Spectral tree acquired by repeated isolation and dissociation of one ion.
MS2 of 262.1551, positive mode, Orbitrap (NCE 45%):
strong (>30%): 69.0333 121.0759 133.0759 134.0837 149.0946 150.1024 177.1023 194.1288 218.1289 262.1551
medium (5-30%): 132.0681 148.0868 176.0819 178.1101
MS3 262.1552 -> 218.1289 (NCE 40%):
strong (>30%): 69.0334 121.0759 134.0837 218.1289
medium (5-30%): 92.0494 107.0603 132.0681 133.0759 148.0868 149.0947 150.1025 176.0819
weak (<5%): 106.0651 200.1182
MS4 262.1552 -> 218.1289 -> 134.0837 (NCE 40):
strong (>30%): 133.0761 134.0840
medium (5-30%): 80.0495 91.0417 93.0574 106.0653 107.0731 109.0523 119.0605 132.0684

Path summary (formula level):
C14H20N3O2+ -(C2H4O)-> C12H16N3O+ -(C4H6NO)-> C8H10N2+
{"adduct": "[M+H]+", "formula": "C14H19N3O2", "smiles": "c1c(CNC(=O)C2CC2)ccnc1N1CCOCC1"}
